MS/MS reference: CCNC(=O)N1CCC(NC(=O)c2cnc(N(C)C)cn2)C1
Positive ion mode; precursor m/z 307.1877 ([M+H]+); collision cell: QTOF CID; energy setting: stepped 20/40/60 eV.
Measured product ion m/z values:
m/z | norm. int. | label
:--- | :--- | :---
70.065 | 2.3 | C4H8N+
80.037 | 22.3 | C4H4N2+
95.061 | 69.7 | C5H7N2+
120.056 | 3.6 | C6H6N3+
122.072 | 15.6 | C6H8N3+
149.083 | 61.8 | C7H9N4+
150.067 | 48.7 | C7H8N3O+
190.109 | 2.8 | C9H12N5+
218.140 | 2.4 | C11H16N5+
236.151 | 37.8 | C11H18N5O+
262.130 | 100.0 | C12H16N5O2+
307.189 | 10.8 | C14H23N6O2+
Collision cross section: 175.9
